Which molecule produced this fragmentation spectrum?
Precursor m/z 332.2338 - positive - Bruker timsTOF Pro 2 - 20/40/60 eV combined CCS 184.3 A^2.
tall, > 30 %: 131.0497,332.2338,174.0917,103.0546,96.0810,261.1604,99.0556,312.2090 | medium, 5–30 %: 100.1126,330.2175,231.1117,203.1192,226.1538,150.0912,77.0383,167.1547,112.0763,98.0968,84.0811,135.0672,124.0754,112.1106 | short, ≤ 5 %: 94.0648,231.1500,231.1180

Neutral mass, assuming [M+H]+: 332.2338 - 1.0073 = 331.2265 Da.
Neutral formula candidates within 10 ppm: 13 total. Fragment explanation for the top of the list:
C12H29N9S -0.4 ppm, 47%
C19H29N3O2 +1.6 ppm, 92%
C14H30ClN7 +4.2 ppm, 76%
C12H26FN9O +6.3 ppm, 50%
C15H25N9 +9.8 ppm, 91%
On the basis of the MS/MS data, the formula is C19H29N3O2 (+1.6 ppm; 7 rings and double bonds).
Proposed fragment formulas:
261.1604 C15H21N2O2+, loss of pyrrolidine (C4H9N)
174.0917 C11H12NO+, loss of C8H18N2O
131.0497 C9H7O+, loss of C10H23N3O
103.0546 C8H7+, loss of C11H23N3O2
96.0810 C6H10N+, loss of C13H20N2O2
We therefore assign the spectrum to COc1ccc(C)cc1NC(=O)CN1CCCC1CN1CCCC1, a compound of formula C19H29N3O2.
